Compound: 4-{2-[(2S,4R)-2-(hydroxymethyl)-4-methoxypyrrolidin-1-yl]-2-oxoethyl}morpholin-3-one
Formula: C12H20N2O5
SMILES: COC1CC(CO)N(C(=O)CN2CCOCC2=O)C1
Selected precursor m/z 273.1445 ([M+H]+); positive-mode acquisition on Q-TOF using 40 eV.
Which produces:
Faint (≤ 5 %): 80.050,114.093
Moderate (5–30 %): 82.066,100.076,142.051,255.135
Intense (> 30 %): 86.061,114.056,132.103
